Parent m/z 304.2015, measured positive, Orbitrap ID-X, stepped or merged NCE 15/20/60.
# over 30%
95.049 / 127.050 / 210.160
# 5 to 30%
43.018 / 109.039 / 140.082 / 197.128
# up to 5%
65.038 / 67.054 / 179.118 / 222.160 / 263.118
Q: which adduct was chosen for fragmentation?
[M+H]+
Molecular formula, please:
C17H25N3O2
Structural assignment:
CCC(CC)n1nc(C(=O)N(C)Cc2ccc(C)o2)cc1C
